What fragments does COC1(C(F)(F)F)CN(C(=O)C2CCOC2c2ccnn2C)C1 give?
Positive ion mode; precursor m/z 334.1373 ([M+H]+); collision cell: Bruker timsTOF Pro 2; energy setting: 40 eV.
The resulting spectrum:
(182.0430 100%) / (151.0872 70%) / (208.1085 59%) / (334.1380 59%) / (248.1016 34%) / (107.0308 22%) / (95.0609 17%) / (150.0165 16%)
Collision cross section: 171.7
